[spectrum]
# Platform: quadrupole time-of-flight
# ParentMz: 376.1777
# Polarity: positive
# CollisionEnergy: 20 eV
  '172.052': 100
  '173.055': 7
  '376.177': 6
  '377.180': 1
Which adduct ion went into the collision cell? [M+H]+. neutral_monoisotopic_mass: 375.1695. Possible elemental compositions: C10H24ClF2N9O2 (-1.4 ppm), C21H21N5O2 (+2.4 ppm), C13H31ClFN5S2 (+2.9 ppm); 72 CHNOPSFCl formulas within 10 ppm. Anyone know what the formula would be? C21H21N5O2. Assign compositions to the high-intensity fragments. 172.052 C9H6N3O+. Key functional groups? amide, lactam, benzene ring, pyridine, pyrazole. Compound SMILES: CN(C(=O)c1cccnc1-n1cccn1)C1CCCN(c2ccccc2)C1=O.
